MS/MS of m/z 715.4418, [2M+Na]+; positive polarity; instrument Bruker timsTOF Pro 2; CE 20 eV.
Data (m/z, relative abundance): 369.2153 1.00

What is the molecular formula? C20H30N2O3. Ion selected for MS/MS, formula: C40H60N4NaO6+.
